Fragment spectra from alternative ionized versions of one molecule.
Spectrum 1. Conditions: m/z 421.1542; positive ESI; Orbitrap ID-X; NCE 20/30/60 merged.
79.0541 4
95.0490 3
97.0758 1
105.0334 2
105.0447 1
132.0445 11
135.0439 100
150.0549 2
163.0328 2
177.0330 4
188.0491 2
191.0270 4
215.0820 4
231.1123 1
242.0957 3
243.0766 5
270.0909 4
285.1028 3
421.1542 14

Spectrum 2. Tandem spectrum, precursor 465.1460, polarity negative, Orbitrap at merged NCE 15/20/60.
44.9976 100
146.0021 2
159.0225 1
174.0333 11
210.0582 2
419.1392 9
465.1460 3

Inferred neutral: 420.1469 from 421.1542 as [M+H]+, 420.1478 from 465.1460 as [M+HCOO]-
{"formula": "C19H24N4O5S", "fragments": "from the [M+H]+ precursor, 270.0909 C11H16N3O3S+, 215.0820 C12H11N2O2+, 135.0439 C8H7O2+, 132.0445 C8H6NO+, 79.0541 C6H7+", "name": "N-[(2H-1,3-BENZODIOXOL-5-YL)METHYL]-1-[(1-ETHYL-1H-IMIDAZOL-4-YL)SULFONYL]PIPERIDINE-4-CARBOXAMIDE", "smiles": "O=C(NCc1ccc2c(c1)OCO2)C1CCN(S(=O)(=O)c2cn(CC)cn2)CC1"}
